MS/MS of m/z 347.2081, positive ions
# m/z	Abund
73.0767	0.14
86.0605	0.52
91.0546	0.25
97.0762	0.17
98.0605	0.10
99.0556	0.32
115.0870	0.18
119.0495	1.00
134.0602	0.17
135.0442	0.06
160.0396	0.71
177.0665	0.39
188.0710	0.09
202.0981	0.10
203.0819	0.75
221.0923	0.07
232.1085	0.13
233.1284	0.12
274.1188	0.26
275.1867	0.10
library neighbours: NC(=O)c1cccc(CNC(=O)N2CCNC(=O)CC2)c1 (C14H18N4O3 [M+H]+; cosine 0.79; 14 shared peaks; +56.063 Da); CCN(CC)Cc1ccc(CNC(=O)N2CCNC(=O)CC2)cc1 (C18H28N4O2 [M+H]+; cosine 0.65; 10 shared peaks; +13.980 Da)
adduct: [M+H]+
formula: C18H26N4O3
precursor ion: C18H27N4O3+
smiles: CCC(C)NC(=O)c1cccc(CNC(=O)N2CCNC(=O)CC2)c1
instrument: Bruker timsTOF Pro 2
collision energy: 40 eV
ccs: 183.3
